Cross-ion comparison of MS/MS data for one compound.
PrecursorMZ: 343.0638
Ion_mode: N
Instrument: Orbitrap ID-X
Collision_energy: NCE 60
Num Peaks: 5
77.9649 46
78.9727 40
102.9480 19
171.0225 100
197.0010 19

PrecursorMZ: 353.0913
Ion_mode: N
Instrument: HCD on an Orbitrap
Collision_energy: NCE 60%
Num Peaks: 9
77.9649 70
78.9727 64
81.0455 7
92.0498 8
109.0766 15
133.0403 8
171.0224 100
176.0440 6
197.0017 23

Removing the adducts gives 308.0944 from 343.0638 as [M+Cl]-, 308.0931 from 353.0913 as [M+HCOO]-.
1. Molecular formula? C13H16N4O3S
2. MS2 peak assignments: from the [M+HCOO]- precursor, 197.0017 C7H5N2O3S-, 171.0224 C6H7N2O2S-, 109.0766 C6H9N2-, 78.9727 HNO2S-, 77.9649 NO2S-
3. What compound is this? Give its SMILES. O=C(Nc1ccc(S(N)(=O)=O)cc1)c1cnn(CC)c1C
